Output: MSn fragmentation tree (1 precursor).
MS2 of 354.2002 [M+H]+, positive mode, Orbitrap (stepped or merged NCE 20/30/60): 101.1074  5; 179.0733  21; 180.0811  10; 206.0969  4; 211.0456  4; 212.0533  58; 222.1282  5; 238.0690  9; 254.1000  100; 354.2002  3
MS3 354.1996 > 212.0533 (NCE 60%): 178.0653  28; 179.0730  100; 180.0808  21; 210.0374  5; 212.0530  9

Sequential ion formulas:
C21H28N3S+ -(C8H18N2)-> C13H10NS+
Which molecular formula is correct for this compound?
C21H27N3S
Putative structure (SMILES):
CC(C)c1ccc2c(c1)C(N1CCN(C)CC1)Cc1cccnc1S2
Substance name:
8-isopropyl-6-(4-methyl-1-piperazinyl)-5,6-dihydro[1]benzothiepino[2,3-b]pyridine
